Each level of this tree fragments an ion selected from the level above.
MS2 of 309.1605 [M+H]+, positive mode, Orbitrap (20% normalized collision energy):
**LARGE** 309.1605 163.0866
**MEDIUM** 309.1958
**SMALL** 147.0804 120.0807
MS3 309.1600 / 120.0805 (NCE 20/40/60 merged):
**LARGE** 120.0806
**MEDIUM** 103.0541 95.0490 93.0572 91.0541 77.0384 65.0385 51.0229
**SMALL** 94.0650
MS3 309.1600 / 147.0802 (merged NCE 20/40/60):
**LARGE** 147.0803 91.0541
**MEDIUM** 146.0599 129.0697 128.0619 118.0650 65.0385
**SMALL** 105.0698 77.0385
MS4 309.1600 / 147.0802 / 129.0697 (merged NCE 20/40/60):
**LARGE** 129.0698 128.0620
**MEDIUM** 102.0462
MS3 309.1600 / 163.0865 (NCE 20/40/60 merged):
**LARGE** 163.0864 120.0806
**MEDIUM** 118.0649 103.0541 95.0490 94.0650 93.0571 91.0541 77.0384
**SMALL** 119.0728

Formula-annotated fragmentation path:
C19H21N2O2+, minus C11H11NO2 gives C8H10N+
C19H21N2O2+, minus C9H10N2O gives C10H11O+, minus H2O gives C10H9+
C19H21N2O2+, minus C10H10O gives C9H11N2O+
Question: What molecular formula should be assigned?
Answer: C19H20N2O2
Question: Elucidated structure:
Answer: O=C(CCCc1ccccc1)Nc1ccc2c(c1)C(=O)NCC2
